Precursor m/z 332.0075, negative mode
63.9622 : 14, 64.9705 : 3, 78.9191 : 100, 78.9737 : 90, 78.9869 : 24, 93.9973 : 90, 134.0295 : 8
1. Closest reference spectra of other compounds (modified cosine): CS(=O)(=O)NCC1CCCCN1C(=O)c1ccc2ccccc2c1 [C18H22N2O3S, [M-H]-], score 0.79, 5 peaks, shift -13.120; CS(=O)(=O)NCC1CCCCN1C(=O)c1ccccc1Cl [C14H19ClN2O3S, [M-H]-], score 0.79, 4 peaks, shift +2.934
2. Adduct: [M-H]-
3. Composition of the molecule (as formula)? C11H16BrN3O2S
4. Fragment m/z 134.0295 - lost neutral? C7H7BrN2
5. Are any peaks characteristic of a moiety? 78.9191 = bromide
6. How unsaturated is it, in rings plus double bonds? 5
7. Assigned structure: Cc1nc(N2CCC(NS(C)(=O)=O)C2)ccc1Br
8. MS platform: Bruker timsTOF Pro 2
9. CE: 60 eV
10. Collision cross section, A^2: 172.6
